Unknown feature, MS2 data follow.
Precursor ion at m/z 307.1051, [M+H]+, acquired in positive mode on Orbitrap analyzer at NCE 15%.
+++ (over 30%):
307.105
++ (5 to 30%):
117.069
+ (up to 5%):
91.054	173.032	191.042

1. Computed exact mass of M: 306.0980
2. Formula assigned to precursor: C16H14F3N2O+
3. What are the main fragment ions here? 191.042 C7H6F3N2O+, 117.069 C9H9+
4. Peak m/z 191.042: C7H6F3N2O+
5. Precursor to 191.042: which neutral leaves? C9H8
6. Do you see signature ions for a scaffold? 91.054 = benzyl/tropylium
7. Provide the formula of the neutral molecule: C16H13F3N2O
8. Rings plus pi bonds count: 10
9. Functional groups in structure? benzene ring, pyridine, trifluoromethyl
10. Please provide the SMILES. C(c1ccccc1)C1COC(c2ccc(C(F)(F)F)cn2)=N1
